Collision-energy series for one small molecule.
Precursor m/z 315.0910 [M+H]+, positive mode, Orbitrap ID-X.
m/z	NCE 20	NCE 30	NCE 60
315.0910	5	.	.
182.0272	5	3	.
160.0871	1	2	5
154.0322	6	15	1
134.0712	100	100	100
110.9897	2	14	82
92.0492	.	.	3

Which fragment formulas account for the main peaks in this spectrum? 154.0322 C7H8NOS+, 134.0712 C7H8N3+, 110.9897 C5H3OS+
What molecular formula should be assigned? C15H14N4O2S
What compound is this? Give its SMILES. c1sccc1C(=O)NC(C)C(=O)Nc1nc2ccccc2[nH]1
Known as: N-(1H-1,3-BENZODIAZOL-2-YL)-2-[(THIOPHEN-3-YL)FORMAMIDO]PROPANAMIDE
